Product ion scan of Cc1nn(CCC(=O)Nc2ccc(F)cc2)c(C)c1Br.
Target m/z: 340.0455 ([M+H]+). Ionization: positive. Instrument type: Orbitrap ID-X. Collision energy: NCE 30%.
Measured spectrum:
high (> 30 %): m/z 166.066 [C9H9FNO+] 174.986 [C5H8BrN2+] 228.997 [C8H10BrN2O+]
mid (5–30 %): m/z 55.018 [C3H3O+]
low (≤ 5 %): m/z 124.055 [C7H7FN+] 148.056 [C9H7FN+]
